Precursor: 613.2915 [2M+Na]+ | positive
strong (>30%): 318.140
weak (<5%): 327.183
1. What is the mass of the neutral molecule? 295.1508
2. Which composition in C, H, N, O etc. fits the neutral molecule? C12H20F3N3O2
3. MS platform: Bruker timsTOF Pro 2
4. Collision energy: 20 eV
5. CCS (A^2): 242.6
